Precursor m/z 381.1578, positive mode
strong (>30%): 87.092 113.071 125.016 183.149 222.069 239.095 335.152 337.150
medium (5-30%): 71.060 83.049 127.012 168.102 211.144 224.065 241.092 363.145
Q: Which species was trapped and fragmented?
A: [M+H]+
Q: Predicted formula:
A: C19H25ClN2O4
Q: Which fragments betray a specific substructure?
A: 125.016 = chlorobenzyl
Q: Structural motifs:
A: carboxylic acid, amide, benzene ring, piperazine, aryl chloride
Q: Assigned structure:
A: CC(C)(CC(=O)O)CC(=O)N1CCN(C(=O)Cc2ccccc2Cl)CC1
Q: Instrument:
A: Bruker timsTOF Pro 2
Q: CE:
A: 40 eV
Q: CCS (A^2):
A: 189.7
